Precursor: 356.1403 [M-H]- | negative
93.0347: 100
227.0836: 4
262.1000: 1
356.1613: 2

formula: C22H19N3O2
precursor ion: C22H18N3O2-
smiles: c1cccc(Oc2ccncc2C(=O)N(C)Cc2cc3ccccc3[nH]2)c1
instrument: Orbitrap ID-X
collision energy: NCE 15%
